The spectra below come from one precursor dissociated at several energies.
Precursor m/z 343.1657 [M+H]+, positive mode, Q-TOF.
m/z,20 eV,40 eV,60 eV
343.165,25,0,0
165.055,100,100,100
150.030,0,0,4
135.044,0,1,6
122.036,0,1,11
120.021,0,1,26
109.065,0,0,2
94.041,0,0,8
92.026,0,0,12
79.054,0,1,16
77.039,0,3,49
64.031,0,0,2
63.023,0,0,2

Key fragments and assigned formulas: 165.055 C9H9O3+, 122.036 C7H6O2+, 120.021 C7H4O2+, 92.026 C6H4O+, 79.054 C6H7+, 77.039 C6H5+. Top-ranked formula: C19H22N2O4. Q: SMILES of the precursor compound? COc1cc(CNC2CCCOC2c2ccncc2)cc2c1OCO2.
